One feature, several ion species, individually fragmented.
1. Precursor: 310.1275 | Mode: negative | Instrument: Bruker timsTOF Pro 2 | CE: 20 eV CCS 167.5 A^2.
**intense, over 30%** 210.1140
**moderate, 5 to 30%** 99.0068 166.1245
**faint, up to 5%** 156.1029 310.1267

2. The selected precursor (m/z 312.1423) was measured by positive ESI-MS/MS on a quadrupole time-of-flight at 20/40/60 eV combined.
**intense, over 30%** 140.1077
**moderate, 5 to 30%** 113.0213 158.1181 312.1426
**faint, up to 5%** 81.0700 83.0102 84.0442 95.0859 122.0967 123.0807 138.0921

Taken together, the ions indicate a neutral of 311.1348 from 310.1275 as [M-H]-, 311.1350 from 312.1423 as [M+H]+.
Q: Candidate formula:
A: C13H20F3NO4
Q: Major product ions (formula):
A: from the [M-H]- precursor, 210.1140 C11H16NO3-, 156.1029 C8H14NO2-, 99.0068 C2H2F3O-
Q: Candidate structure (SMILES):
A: O=C(O)CCC1CCCCN1C(=O)CCOCC(F)(F)F
Q: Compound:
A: 3-{1-[3-(2,2,2-trifluoroethoxy)propanoyl]piperidin-2-yl}propanoic acid
